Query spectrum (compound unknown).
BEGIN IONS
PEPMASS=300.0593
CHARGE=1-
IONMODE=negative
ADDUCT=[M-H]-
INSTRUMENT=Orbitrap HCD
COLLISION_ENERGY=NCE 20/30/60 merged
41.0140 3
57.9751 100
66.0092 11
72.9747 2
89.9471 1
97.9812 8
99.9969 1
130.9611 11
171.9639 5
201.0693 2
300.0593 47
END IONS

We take [M-H]-, so the intact neutral weighs 300.0593 + 1.0073 = 301.0666 Da.
How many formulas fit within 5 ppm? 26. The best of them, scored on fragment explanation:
C10H15N5O2S2 -0.5 ppm, 100%
C9H17ClFN3O3S +0.9 ppm, 99%
C7H13F2N5O4S +3.1 ppm, 99%
Result: C10H15N5O2S2 (-0.5 ppm, RDBE 6). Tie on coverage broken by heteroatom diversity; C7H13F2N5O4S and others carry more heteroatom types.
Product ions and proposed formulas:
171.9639 C4H2N3OS2-, loss of C6H12N2O
130.9611 C2HN3S2-, loss of C8H13N2O2
97.9812 C2N3S-, loss of C8H14N2O2S
57.9751 CNS-, loss of C9H14N4O2S
Here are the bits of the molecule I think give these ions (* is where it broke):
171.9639 *C(=O)CSc1nnc(N)s1
130.9611 *Sc1nnc(N)s1
97.9812 *c1nnc(N)s1
This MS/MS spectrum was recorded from NC(=O)C1CCN(C(=O)CSc2nnc(N)s2)CC1, which has the formula C10H15N5O2S2.
